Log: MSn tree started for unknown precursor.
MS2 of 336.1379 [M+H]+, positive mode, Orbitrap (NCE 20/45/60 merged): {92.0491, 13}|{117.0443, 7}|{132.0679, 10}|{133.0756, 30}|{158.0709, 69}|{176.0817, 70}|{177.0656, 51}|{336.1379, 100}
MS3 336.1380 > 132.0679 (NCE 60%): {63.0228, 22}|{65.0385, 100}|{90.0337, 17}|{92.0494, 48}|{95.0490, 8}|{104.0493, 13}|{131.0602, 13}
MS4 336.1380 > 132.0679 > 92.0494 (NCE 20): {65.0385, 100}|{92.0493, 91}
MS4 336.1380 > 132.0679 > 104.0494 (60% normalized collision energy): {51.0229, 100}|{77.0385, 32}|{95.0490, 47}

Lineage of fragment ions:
C16H22N3O3S+ -(C8H14NO3S)-> C8H8N2+ -(C2H2N)-> C6H6N+
C16H22N3O3S+ -(C8H14NO3S)-> C8H8N2+ -(CH2N)-> C7H6N+
FORMULA: C16H21N3O3S
SMILES: Cn1cnc2cc(C(=O)NS(=O)(=O)CC3CCCCC3)ccc21
